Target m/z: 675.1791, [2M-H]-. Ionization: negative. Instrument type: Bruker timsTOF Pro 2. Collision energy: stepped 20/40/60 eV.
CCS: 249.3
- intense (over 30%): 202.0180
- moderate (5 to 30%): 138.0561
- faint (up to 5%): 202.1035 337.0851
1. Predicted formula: C15H18N2O5S
2. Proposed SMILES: CCN(c1ccc(O)cc1)S(=O)(=O)c1cc(C(=O)OC)n(C)c1
